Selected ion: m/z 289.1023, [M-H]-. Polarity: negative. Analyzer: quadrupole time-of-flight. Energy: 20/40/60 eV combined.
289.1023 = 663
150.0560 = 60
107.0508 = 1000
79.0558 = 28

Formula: C15H18N2O2S
Precursor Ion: C15H17N2O2S-
Fragments: 150.0560 C8H8NO2-, 107.0508 C7H7O-
Smiles: Cc1cnc(C(C)(C)NC(=O)Cc2cccc(O)c2)s1
